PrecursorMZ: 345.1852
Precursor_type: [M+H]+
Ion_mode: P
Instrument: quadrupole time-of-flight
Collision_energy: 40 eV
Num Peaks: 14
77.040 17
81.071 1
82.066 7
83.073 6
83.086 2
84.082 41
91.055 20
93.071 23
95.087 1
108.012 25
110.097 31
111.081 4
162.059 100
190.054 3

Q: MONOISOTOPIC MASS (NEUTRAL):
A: 344.1770
Q: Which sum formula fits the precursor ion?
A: C16H29N2O4S+
Q: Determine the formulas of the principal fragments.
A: 162.059 C6H12NO2S+, 110.097 C7H12N+, 108.012 C2H6NO2S+, 93.071 C7H9+, 91.055 C7H7+, 84.082 C5H10N+, 82.066 C5H8N+, 77.040 C6H5+
Q: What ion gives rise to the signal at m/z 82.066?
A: C5H8N+
Q: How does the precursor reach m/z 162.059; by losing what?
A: C10H17NO2
Q: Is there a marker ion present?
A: 84.082 = tetrahydropyridinium (piperidine type)
Q: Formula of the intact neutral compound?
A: C16H28N2O4S
Q: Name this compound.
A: N-{3-ethoxyspiro[3.3]heptan-1-yl}-1-methanesulfonylpiperidine-4-carboxamide
Q: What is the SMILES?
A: CCOC1CC(NC(=O)C2CCN(S(C)(=O)=O)CC2)C12CCC2
